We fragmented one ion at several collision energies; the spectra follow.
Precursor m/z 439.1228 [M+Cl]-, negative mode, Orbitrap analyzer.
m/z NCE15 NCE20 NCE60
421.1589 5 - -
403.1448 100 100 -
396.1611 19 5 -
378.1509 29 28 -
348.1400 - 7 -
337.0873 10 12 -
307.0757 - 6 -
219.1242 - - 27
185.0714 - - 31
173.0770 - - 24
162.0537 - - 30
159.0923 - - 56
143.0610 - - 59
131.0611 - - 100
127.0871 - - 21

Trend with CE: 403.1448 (C24H20FN2O3-) dominant early, 131.0611 (C8H7N2-) dominant late.
FRAGMENTS: 403.1448 C24H20FN2O3-, 378.1509 C23H21FNO3-, 185.0714 C11H9N2O-, 173.0770 C12H10F-, 159.0923 C10H11N2-, 143.0610 C9H7N2-, 131.0611 C8H7N2-
FORMULA: C24H21FN2O3
CLASS: Benzenoids > Naphthalenes
NAME: ONO-AE3-208
SMILES: CC(C(=O)Nc1cc(C#N)ccc1CCCC(=O)O)c1ccc(F)c2ccccc12
